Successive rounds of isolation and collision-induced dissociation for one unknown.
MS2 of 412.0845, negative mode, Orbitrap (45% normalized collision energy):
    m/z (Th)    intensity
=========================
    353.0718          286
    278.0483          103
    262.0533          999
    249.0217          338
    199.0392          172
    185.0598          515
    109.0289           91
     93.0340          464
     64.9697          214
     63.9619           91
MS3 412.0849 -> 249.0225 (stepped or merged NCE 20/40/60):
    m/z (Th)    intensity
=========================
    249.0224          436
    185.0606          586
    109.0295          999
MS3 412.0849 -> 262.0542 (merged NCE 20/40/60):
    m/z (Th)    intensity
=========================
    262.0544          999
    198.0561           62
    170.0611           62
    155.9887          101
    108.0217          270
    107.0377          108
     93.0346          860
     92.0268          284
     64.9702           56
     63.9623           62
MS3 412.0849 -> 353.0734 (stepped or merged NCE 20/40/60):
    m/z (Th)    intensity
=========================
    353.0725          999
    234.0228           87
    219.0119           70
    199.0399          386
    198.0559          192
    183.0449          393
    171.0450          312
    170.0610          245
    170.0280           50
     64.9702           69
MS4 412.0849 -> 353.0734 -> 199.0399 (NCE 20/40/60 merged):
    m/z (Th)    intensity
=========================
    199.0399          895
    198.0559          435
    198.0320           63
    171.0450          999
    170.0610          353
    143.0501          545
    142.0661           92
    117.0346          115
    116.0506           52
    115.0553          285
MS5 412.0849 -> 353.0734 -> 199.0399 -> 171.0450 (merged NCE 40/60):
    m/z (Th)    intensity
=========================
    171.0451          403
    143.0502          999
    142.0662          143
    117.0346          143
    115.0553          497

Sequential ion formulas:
C21H18NO6S- -(C9H9NO2)-> C12H9O4S-
C21H18NO6S- -(C8H6O3)-> C13H12NO3S-
C21H18NO6S- -(C2H3O2)-> C19H15NO4S-
Q: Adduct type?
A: [M-H]-
Q: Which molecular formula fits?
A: C21H19NO6S
Q: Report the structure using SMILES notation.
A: COc1ccccc1Oc1ccc(S(=O)(=O)NCc2ccc(C(=O)O)cc2)cc1
